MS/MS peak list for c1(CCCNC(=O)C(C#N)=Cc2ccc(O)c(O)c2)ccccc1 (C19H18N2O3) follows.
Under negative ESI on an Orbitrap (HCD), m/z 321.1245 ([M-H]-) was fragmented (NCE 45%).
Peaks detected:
m/z 44.998=4 | 65.998=26 | 109.029=4 | 159.032=5 | 160.040=100 | 254.119=4 | 321.125=3.
